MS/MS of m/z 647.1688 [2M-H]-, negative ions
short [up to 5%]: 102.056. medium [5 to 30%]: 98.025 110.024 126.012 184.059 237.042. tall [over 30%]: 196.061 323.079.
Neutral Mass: 324.0877
Formula: C15H17ClN2O4
Fragments: 196.061 C9H10NO4-; 110.024 C5H4NO2-; 98.025 C4H4NO2-
Groups: carboxylic acid; amide; lactam; benzene ring; aryl chloride
Smiles: CC(CNC(=O)C1CC(=O)N(c2ccccc2Cl)C1)C(=O)O
Instrument: Bruker timsTOF Pro 2
Collision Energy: 40 eV
Ccs: 238.0
